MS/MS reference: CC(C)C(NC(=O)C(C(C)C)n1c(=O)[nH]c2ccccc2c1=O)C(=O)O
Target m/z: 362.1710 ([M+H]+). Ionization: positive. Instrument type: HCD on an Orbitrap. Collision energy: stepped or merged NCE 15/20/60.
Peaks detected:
55.0540[15];72.0805[6];118.0860[10];146.0232[27];163.0497[87];217.0970[76];245.0915[100]
